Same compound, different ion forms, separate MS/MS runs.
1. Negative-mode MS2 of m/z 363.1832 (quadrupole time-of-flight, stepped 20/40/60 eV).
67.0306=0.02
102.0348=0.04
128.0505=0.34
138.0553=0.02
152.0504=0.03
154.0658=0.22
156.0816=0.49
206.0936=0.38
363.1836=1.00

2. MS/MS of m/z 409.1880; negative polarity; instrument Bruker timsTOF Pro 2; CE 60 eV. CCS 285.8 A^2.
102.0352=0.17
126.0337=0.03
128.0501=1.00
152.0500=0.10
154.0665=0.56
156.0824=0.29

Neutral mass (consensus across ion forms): 364.1905 from 363.1832 as [M-H]-, 364.1898 from 409.1880 as [M+HCOO]-
Formula: C21H24N4O2
Fragments: from the [M+HCOO]- precursor, 156.0824 C11H10N-; 154.0665 C11H8N-; 152.0500 C11H6N-; 128.0501 C9H6N-; 102.0352 C7H4N-
Smiles: N#Cc1cccc(C2(C(=O)NC3CC(Cn4ccnc4)CC3O)CCC2)c1
